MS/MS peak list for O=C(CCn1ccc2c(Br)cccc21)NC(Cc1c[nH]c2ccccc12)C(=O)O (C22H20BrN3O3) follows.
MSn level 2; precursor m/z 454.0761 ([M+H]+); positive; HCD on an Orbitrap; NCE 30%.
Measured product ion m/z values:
big peaks (> 30 %): m/z 130.0651, 159.0916, 188.0705, 207.9756
mid-size peaks (5–30 %): m/z 146.0599, 170.0600, 187.0866, 205.0971, 241.0968, 249.9859, 408.0704
small peaks (≤ 5 %): m/z 276.9971
